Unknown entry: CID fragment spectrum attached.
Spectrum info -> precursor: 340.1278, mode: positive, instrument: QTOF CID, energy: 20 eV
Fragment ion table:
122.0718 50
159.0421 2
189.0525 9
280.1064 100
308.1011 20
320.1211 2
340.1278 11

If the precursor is [M+H]+, then M = 340.1278 - 1.0073 = 339.1205 Da.
Mass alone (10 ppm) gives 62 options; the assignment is C16H16F3N3O2, error +3.1 ppm, RDBE 9.
Explaining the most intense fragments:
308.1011 C15H13F3N3O+, loss of methanol (CH4O)
280.1064 C14H13F3N3+, loss of C2H4O2
189.0525 C9H8F3O+, loss of C7H9N3O
122.0718 C6H8N3+, loss of C10H9F3O2
Everything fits C1Cc2cn[nH]c2CN1C(=O)C(OC)c1ccccc1C(F)(F)F, a C16H16F3N3O2 molecule.
